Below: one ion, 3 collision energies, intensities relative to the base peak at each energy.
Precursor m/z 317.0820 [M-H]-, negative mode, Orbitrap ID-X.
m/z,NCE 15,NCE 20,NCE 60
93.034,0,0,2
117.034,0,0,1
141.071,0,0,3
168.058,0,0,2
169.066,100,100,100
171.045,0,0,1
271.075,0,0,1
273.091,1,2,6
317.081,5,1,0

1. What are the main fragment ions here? 169.066 C12H9O-
2. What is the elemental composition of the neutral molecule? C20H14O4
3. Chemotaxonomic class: Benzene and substituted derivatives / Benzophenones
4. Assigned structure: O=C(O)c1ccccc1C(=O)c1ccc(O)c(-c2ccccc2)c1
5. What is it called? Fendizoic acid
